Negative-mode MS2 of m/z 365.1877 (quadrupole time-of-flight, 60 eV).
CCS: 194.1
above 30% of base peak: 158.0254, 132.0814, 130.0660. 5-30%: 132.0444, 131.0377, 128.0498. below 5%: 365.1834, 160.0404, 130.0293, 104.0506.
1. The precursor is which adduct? [M-H]-
2. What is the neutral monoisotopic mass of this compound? 366.1943
3. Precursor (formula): C22H25N2O3-
4. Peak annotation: 158.0254 C9H4NO2-; 132.0814 C9H10N-; 132.0444 C8H6NO-; 131.0377 C8H5NO-; 130.0660 C9H8N-; 130.0293 C8H4NO-; 128.0498 C9H6N-; 104.0506 C7H6N-
5. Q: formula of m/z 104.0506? C7H6N-
6. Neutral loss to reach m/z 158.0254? C13H21NO
7. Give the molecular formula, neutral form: C22H26N2O3
8. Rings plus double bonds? 11
9. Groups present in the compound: amide, methoxy, benzene ring
10. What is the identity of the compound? 3-methoxy-N-{4-[2-oxo-2-(1,2,3,4-tetrahydroquinolin-1-yl)ethyl]phenyl}butanamide
11. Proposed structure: COC(C)CC(=O)Nc1ccc(CC(=O)N2CCCc3ccccc32)cc1
